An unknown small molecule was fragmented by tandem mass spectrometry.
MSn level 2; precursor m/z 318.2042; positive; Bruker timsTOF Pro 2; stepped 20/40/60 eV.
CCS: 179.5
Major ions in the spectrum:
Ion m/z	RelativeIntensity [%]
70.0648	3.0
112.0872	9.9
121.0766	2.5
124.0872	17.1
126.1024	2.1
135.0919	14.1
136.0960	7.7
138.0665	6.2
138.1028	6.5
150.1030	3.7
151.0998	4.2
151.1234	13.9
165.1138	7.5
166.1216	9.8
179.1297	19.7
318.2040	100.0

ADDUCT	[M+H]+
PRECURSOR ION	C15H24N7O+
FRAGMENTS	179.1297 C9H15N4+; 165.1138 C8H13N4+; 151.0998 C7H11N4+; 138.1028 C7H12N3+; 138.0665 C6H8N3O+; 135.0919 C8H11N2+; 124.0872 C6H10N3+; 112.0872 C5H10N3+
FORMULA	C15H23N7O
RDBE	8
SMILES	Cc1cc(NC(=O)CN2CCn3c(nnc3C(C)C)C2)n(C)n1
